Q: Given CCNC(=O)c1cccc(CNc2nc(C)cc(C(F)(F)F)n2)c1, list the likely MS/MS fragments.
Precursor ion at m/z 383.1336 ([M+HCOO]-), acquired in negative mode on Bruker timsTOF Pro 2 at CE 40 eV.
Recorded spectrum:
266.091	999	C13H11F3N3-
337.127	704	C16H16F3N4O-
131.061	481	C8H7N2-
176.044	101	C6H5F3N3-
246.085	84	C13H10F2N3-
175.036	71
161.033	46	C6H4F3N2-
202.099	45
134.022	26
Ion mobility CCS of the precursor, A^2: 188.2
